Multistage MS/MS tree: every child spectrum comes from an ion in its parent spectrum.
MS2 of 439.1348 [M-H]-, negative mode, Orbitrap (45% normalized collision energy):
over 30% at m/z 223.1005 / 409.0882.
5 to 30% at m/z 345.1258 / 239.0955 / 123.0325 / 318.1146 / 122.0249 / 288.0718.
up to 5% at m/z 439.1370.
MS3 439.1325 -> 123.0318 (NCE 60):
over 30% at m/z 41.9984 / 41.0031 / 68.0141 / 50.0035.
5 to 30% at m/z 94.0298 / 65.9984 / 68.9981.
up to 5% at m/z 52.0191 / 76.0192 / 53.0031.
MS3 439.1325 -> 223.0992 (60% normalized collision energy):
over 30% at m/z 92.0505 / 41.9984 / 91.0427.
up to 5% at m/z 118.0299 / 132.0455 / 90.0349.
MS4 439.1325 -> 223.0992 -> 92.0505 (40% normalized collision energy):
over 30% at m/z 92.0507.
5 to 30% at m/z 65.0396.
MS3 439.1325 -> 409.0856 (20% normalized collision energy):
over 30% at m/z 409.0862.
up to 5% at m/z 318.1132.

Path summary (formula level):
C23H23N2O5S- -(C2H6)-> C21H17N2O5S-
1. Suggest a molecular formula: C23H24N2O5S
2. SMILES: COc1ccc(OC)c(NS(=O)(=O)c2ccc(NC(=O)CCc3ccccc3)cc2)c1
